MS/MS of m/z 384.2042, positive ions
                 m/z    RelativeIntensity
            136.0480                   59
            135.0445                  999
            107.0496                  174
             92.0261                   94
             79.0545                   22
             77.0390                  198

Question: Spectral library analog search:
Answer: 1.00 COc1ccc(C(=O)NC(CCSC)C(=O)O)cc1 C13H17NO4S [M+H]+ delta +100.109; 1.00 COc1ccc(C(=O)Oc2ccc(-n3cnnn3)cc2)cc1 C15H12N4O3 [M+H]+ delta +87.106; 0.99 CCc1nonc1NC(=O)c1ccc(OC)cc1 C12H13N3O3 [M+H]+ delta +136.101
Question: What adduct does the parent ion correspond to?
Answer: [M+H]+
Question: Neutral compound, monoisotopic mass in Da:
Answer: 383.1957
Question: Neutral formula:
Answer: C20H25N5O3
Question: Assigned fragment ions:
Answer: 135.0445 C8H7O2+, 107.0496 C7H7O+, 92.0261 C4H2N3+, 77.0390 C6H5+
Question: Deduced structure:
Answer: COc1ccc(C(=O)Nc2c[nH]nc2C2CCCN(C(=O)NC3CC3)C2)cc1
Question: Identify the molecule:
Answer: N-cyclopropyl-3-[4-(4-methoxybenzamido)-1H-pyrazol-3-yl]piperidine-1-carboxamide
Question: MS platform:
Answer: Bruker timsTOF Pro 2
Question: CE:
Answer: 60 eV
Question: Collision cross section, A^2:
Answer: 193.7
